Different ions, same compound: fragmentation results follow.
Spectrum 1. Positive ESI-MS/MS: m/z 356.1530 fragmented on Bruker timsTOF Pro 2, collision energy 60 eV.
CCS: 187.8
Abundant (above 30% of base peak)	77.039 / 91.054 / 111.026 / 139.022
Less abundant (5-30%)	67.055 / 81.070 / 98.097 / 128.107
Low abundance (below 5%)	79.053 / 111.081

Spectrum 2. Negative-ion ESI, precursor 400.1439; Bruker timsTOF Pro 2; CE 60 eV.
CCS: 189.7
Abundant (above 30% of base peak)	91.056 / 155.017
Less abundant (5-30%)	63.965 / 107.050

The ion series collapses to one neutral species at 355.1457 from 356.1530 as [M+H]+; 355.1457 from 400.1439 as [M+HCOO]-.
1. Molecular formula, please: C17H25NO5S
2. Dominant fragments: from the [M+HCOO]- precursor, 155.017 C7H7O2S-, 107.050 C7H7O-, 91.056 C7H7-
3. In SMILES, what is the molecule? Cc1ccc(S(=O)(=O)CCC(=O)NCC2(CO)CCOCC2)cc1
